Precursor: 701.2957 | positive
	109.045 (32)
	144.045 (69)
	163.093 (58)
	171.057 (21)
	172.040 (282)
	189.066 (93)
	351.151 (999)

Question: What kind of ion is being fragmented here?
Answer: [2M+H]+
Question: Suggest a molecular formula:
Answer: C21H19FN2O2
Question: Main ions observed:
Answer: 351.151 C21H20FN2O2+, 189.066 C10H9N2O2+, 144.045 C9H6NO+
Question: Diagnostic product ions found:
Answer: 109.045 = fluorobenzyl
Question: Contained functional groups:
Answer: amide; benzene ring; pyridine; aryl fluoride
Question: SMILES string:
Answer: O=C(NC1CCC(c2ccc(F)cc2)C1)c1cc2ccccc2c(=O)[nH]1
Question: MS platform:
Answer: Bruker timsTOF Pro 2
Question: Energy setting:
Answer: 20/40/60 eV combined
Question: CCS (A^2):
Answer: 275.3
